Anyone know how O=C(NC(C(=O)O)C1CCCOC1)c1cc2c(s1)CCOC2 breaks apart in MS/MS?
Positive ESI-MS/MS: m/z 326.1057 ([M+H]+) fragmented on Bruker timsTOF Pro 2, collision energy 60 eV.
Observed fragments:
# +++ (>30%)
109.0110 [C6H5S+],137.0060 [C7H5OS+]
# ++ (5-30%)
167.0165 [C8H7O2S+]
# + (<5%)
139.0035 [C6H3O4+],167.0366
